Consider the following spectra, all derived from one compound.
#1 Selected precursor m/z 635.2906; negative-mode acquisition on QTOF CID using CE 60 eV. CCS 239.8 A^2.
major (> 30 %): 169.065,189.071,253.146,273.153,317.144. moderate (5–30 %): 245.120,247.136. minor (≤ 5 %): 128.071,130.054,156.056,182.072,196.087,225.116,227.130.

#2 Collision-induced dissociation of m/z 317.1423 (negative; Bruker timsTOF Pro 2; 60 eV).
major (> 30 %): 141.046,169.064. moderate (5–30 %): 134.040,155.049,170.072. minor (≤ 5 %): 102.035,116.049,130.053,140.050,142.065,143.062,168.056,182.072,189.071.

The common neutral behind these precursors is 318.1489 from 635.2906 as [2M-H]-; 318.1496 from 317.1423 as [M-H]-.
Question: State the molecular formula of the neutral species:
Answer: C16H19FN4O2
Question: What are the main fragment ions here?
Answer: from the [M-H]- precursor, 170.072 C10H8N3-; 141.046 C9H5N2-
Question: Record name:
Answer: 2-{3-[(2-fluorophenyl)methyl]-5H,6H,7H,8H-[1,2,4]triazolo[4,3-a]pyrazin-7-yl}butanoic acid
Question: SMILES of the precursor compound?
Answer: CCC(C(=O)O)N1CCn2c(Cc3ccccc3F)nnc2C1
